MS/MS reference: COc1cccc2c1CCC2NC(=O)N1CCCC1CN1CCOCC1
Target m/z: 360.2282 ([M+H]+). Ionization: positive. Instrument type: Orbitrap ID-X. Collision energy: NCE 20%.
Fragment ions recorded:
1) 84.0808:8% = C5H10N+
2) 127.0866:5% = C6H11N2O+
3) 147.0805:4% = C10H11O+
4) 171.1493:100% = C9H19N2O+
5) 214.1552:12% = C10H20N3O2+
6) 360.2280:24% = C20H30N3O3+
